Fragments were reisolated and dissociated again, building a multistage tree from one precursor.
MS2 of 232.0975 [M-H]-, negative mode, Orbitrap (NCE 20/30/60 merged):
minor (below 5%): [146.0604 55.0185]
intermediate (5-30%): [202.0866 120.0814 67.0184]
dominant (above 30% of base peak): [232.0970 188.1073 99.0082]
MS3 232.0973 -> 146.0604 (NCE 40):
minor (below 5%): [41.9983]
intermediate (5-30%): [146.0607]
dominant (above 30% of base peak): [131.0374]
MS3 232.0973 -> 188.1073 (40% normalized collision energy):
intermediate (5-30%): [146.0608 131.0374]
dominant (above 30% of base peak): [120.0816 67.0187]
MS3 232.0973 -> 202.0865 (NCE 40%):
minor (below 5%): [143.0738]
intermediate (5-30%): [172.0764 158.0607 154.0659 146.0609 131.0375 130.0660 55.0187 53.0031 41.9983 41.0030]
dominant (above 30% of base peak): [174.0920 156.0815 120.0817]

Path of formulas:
C13H14NO3- -(C4H6O2)-> C9H8NO-
C13H14NO3- -(CO2)-> C12H14NO-
C13H14NO3- -(CH2O)-> C12H12NO2-
- Based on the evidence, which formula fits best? C13H15NO3
- Which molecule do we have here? 1-(2-ethylphenyl)-5-oxopyrrolidine-3-carboxylic acid
- What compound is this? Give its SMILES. CCc1ccccc1N1CC(C(=O)O)CC1=O
